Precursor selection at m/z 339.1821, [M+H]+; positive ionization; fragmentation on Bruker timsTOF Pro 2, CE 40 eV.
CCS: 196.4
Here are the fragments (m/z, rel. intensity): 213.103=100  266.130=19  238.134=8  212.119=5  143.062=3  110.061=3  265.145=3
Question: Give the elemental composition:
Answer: C19H22N4O2
Question: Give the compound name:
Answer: N-[(2-ethyl-1,3-oxazol-5-yl)methyl]-1-phenyl-5-(propan-2-yl)-1H-pyrazole-3-carboxamide
Question: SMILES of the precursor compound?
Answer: CCc1ncc(CNC(=O)c2cc(C(C)C)n(-c3ccccc3)n2)o1
